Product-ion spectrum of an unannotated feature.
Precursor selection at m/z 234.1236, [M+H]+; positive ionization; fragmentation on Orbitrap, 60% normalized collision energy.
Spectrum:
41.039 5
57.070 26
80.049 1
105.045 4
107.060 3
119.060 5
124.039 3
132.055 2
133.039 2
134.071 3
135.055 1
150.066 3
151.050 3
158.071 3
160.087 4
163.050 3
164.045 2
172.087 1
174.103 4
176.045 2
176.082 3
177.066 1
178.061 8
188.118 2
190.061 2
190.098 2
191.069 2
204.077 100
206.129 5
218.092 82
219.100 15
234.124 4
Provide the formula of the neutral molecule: C12H15N3O2. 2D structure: Cn1nc(C(C)(C)C)c2cc(C(=O)O)cnc21.
